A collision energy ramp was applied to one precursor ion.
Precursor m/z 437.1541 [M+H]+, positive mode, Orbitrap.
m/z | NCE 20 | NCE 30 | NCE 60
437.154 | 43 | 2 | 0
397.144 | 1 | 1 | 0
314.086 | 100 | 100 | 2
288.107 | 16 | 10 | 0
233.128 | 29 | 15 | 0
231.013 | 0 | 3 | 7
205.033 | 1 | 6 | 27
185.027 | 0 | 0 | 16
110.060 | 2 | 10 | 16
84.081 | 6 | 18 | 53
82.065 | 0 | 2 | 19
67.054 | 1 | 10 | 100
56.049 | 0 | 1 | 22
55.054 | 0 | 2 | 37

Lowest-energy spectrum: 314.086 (C12H11F3N5O2+) on top. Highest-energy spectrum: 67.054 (C5H7+) on top.
Fragments: 314.086 C12H11F3N5O2+, 288.107 C11H13F3N5O+, 233.128 C13H17N2O2+, 205.033 C6H4F3N4O+, 185.027 C6H3F2N4O+, 110.060 C6H8NO+, 84.081 C5H10N+, 82.065 C5H8N+
Formula: C19H19F3N6O3
Smiles: n12nc(OCC3CCN(C(=O)Nc4ccccc4OC)C3)ccc1nnc2C(F)(F)F
